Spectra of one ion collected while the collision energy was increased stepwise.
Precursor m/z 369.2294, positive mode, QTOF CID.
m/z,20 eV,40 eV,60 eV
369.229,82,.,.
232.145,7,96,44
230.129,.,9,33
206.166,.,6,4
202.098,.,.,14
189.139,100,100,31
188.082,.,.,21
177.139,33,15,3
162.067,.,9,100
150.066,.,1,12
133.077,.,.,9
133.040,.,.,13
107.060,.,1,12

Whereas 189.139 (C12H17N2+) is the most intense fragment under gentle conditions, 162.067 (C8H8N3O+) prevails under harsh ones.
Adduct	[M+H]+
Fragments	232.145 C13H18N3O+; 230.129 C13H16N3O+; 202.098 C11H12N3O+; 189.139 C12H17N2+; 188.082 C10H10N3O+; 177.139 C11H17N2+; 162.067 C8H8N3O+; 150.066 C7H8N3O+
Formula	C21H28N4O2
Smiles	CC1CCN(c2ccc(CNC(=O)NC(CO)c3ccccc3)cn2)CC1
